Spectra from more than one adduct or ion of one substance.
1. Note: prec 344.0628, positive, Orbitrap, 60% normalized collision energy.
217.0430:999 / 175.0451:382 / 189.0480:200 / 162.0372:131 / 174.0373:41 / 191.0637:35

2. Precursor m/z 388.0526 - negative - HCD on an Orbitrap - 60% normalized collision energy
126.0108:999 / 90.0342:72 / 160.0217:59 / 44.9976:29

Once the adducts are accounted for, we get 343.0555 from 344.0628 as [M+H]+; 343.0544 from 388.0526 as [M+HCOO]-.
Question: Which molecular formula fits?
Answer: C17H14ClN3OS
Question: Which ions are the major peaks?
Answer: from the [M+H]+ precursor, 217.0430 C11H9N2OS+, 189.0480 C10H9N2S+, 175.0451 C10H9NS+, 174.0373 C10H8NS+, 162.0372 C9H8NS+
Question: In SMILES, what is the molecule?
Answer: O=C(NCc1ccnc(-c2cccs2)c1)Nc1ccccc1Cl
